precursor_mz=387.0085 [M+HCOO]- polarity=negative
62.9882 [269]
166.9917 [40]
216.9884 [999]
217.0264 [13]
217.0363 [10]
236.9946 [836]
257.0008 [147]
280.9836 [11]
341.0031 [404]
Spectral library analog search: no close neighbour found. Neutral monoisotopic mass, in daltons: 342.0114. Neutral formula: C8H5F11O2. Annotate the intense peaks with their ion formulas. 341.0031 C8H4F11O2-, 257.0008 C7H2F9-, 236.9946 C7HF8-. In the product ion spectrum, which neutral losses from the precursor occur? CH2O2 (formic acid from the adduct) to 341.0031. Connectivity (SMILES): O=C(O)CCC(F)(F)C(F)(F)C(F)(F)C(F)(F)C(F)(F)F. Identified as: 2H,2H,3H,3H-Perfluorooctanoic acid. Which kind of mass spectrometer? Orbitrap ID-X. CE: NCE 15/20/60 merged.
